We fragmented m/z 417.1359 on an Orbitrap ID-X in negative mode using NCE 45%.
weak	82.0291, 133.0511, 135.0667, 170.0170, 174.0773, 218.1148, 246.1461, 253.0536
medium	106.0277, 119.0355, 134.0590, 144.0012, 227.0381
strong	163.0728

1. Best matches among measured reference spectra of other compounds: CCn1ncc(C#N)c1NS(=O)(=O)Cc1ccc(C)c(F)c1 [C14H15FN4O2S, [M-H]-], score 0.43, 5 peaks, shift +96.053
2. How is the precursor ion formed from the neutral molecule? [M-H]-
3. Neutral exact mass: 418.1433
4. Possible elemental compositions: C18H20ClFN8O (-0.2 ppm), C15H20F6N4O3 (-1.9 ppm), C17H33Cl2O5P (-2.6 ppm), C11H16F6N10O (+4.5 ppm); 96 CHNOPSFCl formulas within 5 ppm
5. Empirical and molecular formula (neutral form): C18H20ClFN8O
6. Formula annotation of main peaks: 246.1461 C11H16N7-
7. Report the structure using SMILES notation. CCn1nnc2c(N3CCN(CC(=O)Nc4ccc(F)c(Cl)c4)CC3)ncnc21
